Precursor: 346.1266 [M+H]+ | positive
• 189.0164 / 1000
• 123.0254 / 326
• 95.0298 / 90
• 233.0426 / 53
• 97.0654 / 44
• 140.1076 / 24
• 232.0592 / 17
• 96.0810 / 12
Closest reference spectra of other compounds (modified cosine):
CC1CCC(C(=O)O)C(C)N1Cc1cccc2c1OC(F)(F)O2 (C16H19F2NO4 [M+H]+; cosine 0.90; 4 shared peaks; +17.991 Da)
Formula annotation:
C16H18F3NO4
Annotate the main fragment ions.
233.0426 C10H8F3O3+; 189.0164 C8H4F3O2+; 97.0654 C6H9O+
Report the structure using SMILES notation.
O=C(c1ccccc1OC(F)(F)F)N1CCOC2(CCOCC2)C1
Structure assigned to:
4-[2-(trifluoromethoxy)benzoyl]-1,9-dioxa-4-azaspiro[5.5]undecane
MS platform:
Bruker timsTOF Pro 2
Collision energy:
40 eV
Collision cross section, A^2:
169.5
